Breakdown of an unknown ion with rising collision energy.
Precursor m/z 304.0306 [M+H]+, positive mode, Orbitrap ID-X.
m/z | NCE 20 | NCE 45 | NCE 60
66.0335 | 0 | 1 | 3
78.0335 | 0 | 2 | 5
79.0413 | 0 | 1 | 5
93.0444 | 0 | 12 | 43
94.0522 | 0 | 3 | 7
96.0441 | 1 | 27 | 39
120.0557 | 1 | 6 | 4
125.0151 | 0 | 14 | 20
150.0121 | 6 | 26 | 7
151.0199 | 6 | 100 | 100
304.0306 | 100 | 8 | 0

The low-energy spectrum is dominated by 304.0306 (C14H11ClN3OS+), the high-energy spectrum by 151.0199 (C6H5N3S+).
fragments: 151.0199 C6H5N3S+, 150.0121 C6H4N3S+, 125.0151 C7H6Cl+
formula: C14H10ClN3OS
smiles: O=C(CSc1nnc2ccccn12)c1ccc(Cl)cc1
